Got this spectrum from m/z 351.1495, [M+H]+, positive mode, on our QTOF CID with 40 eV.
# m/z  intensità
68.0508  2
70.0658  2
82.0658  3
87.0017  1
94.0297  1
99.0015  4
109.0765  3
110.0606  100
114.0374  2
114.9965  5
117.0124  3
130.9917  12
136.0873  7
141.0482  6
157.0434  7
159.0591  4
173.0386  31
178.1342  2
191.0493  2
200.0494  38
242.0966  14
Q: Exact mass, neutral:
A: 350.1413
Q: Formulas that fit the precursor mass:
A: C12H21F2N6O2P (-2.7 ppm), C16H22N4O3S (+2.7 ppm), C14H19FN8S (-4.3 ppm), C15H25Cl2FN4 (-5.2 ppm), C18H20F2N2O3 (-5.6 ppm); 70 CHNOPSFCl formulas within 10 ppm
Q: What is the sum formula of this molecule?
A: C16H22N4O3S
Q: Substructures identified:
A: sulfonamide, pyridine, pyrrolidine, imidazole
Q: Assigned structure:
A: Cc1ccc(OC2CCN(S(=O)(=O)c3cn(C(C)C)cn3)C2)cn1
Q: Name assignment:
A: 2-methyl-5-[(1-{[1-(propan-2-yl)-1H-imidazol-4-yl]sulfonyl}pyrrolidin-3-yl)oxy]pyridine
